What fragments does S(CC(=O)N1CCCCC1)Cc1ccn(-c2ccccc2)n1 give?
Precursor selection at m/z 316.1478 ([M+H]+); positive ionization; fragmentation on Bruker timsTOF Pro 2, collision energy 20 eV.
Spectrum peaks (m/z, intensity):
Low: m/z 86.097
Mid: m/z 203.064; 231.059
High: m/z 157.077; 316.149
Ion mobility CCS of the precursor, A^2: 173.8
